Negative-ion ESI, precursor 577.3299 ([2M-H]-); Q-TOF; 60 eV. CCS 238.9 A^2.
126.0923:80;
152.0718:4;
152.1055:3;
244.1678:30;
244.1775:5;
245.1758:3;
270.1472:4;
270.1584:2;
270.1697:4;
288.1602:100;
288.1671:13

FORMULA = C17H23NO3
GROUPS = carboxylic acid, amide, benzene ring
SMILES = C1CCC(C(=O)NC(C)c2ccccc2C)CC1C(=O)O
